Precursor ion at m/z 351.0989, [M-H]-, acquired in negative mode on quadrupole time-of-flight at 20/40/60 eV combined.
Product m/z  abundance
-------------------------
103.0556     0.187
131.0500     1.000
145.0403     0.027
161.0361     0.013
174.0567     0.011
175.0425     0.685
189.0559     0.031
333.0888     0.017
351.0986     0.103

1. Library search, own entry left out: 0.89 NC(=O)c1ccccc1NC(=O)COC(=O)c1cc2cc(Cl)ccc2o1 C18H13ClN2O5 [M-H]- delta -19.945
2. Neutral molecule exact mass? 352.1059
3. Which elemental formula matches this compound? C19H16N2O5
4. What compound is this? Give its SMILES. Cc1c(C(=O)OCC(=O)Nc2ccccc2C(N)=O)oc2ccccc12
